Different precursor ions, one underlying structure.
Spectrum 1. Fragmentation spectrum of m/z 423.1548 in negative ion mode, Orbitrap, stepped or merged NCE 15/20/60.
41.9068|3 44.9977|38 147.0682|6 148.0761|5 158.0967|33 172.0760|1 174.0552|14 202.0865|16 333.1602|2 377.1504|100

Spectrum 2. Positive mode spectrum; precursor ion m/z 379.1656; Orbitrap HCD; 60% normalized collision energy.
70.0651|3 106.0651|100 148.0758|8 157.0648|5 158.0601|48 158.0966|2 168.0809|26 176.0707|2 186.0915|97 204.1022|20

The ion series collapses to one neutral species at 378.1566 from 423.1548 as [M+HCOO]-, 378.1583 from 379.1656 as [M+H]+.
Q: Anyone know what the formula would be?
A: C22H22N2O4
Q: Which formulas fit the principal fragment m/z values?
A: from the [M+H]+ precursor, 204.1022 C12H14NO2+; 186.0915 C12H12NO+; 168.0809 C12H10N+; 158.0601 C10H8NO+; 106.0651 C7H8N+
Q: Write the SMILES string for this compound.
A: CC(=O)Nc1ccc(CC(=O)N2CCCC3(C2)OC(=O)c2ccccc23)cc1
